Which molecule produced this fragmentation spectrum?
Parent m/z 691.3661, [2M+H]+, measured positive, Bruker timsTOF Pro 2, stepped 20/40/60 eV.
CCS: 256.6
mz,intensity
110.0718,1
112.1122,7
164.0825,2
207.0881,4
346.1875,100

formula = C17H23N5O3
smiles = CCCC12CCCN1C(=O)N(C1CCN(c3cnn(C)c3)C1=O)C2=O
name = 2-[1-(1-methyl-1H-pyrazol-4-yl)-2-oxopyrrolidin-3-yl]-7a-propyl-hexahydro-1H-pyrrolo[1,2-c]imidazole-1,3-dione
